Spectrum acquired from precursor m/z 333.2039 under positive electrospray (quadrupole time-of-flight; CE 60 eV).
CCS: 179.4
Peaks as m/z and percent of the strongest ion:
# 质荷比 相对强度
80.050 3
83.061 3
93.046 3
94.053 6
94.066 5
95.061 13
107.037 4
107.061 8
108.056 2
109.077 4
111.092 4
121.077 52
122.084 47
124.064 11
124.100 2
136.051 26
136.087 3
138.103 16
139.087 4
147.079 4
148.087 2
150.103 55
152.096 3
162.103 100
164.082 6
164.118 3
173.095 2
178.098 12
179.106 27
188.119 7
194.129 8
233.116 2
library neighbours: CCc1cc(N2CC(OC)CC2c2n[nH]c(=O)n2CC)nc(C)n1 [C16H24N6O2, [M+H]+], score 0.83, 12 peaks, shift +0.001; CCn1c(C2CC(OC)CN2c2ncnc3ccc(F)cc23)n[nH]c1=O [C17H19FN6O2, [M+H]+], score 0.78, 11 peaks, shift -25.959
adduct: [M+H]+
neutral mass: 332.1961
formula: C16H24N6O2
precursor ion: C16H25N6O2+
smiles: CCc1nc(C)cc(N2CC(OC)CC2c2n[nH]c(=O)n2CC)n1
